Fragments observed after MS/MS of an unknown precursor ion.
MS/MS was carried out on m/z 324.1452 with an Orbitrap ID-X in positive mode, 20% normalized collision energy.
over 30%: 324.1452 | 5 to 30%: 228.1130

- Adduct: [M+H]+
- Anyone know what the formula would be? C17H17N5O2
- Predicted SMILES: O=C(Cn1cnc2ccccc21)N1CCC(Oc2cnccn2)C1
